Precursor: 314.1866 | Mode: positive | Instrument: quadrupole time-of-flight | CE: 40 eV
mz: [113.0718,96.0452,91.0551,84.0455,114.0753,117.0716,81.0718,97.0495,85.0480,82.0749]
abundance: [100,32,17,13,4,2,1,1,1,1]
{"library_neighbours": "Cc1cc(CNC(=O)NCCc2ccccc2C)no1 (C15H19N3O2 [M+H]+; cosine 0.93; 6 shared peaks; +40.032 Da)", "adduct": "[M+H]+", "candidate_formulas": "C18H23N3O2 (+0.9 ppm), C13H24ClN7 (+3.7 ppm), C17H28ClNO2 (-4.9 ppm), C11H20FN9O (+5.9 ppm), C11H28FN5S2 (+7.4 ppm); 26 CHNOPSFCl formulas within 10 ppm", "formula": "C18H23N3O2", "precursor_ion": "C18H24N3O2+", "smiles": "c1ccccc1CC1(CNC(=O)NCc2cc(C)on2)CCC1"}
